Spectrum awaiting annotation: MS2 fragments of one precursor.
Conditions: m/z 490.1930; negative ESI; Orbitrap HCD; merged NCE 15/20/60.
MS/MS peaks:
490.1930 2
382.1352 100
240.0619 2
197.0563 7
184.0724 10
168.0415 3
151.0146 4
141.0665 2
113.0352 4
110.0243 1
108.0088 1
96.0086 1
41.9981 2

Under [M-H]-, neutral M equals 490.1930 + 1.0073 = 491.2003 Da.
126 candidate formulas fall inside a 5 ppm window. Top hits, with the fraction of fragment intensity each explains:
C23H30FN5O4S 0.0 ppm, 100%
C16H30N9O7P -0.6 ppm, 100%
C17H30ClN9O6 -1.0 ppm, 100%
C22H29N5O8 -2.7 ppm, 100%
Tied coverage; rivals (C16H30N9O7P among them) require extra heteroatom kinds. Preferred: C22H29N5O8, -2.7 ppm, RDBE 11.
Diagnostic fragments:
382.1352 C15H20N5O7-, loss of C7H8O
197.0563 C8H9N2O4-, loss of C14H19N3O4
184.0724 C7H10N3O3-, loss of C15H18N2O5
151.0146 C6H3N2O3-, loss of C16H25N3O5
113.0352 C4H5N2O2-, loss of C18H23N3O6
Pieces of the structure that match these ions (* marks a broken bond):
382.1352 *C(=O)NC(C)C(=O)NC(C)C(=O)NN(CC(N)=O)C(=O)C=CC(=O)OCC
197.0563 *N(CC(N)=O)C(=O)C=CC(=O)OCC
184.0724 *NC(=O)C(C)NC(=O)C(C)NC(*)=O
151.0146 *C(=O)C=CC(=O)N(*)CC(N)=O
These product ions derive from CCOC(=O)C=CC(=O)N(CC(N)=O)NC(=O)C(C)NC(=O)C(C)NC(=O)OCc1ccccc1, molecular formula C22H29N5O8.
